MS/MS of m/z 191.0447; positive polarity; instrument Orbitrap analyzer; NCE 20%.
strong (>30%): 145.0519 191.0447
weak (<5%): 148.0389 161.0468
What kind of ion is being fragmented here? [M+H]+. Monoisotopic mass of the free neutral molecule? 190.0378. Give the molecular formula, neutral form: C9H6N2O3. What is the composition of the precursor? C9H7N2O3+. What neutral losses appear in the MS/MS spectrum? NO2 (a nitro radical) to 145.0519. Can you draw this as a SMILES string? O=[N+]([O-])c1ccc(O)c2ncccc12. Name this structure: Nitroxoline.
